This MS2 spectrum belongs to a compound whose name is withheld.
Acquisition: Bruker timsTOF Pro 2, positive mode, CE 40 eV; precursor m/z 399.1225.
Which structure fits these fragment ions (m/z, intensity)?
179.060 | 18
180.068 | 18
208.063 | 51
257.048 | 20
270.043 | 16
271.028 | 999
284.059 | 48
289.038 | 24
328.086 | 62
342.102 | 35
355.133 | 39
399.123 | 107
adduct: [M+H]+
formula: C20H19ClN4O3
smiles: CN1CCCN(C(=O)c2cc(-c3ccco3)n(-c3cccc(Cl)c3)n2)CC1=O
name: 4-[1-(3-chlorophenyl)-5-(furan-2-yl)-1H-pyrazole-3-carbonyl]-1-methyl-1,4-diazepan-2-one
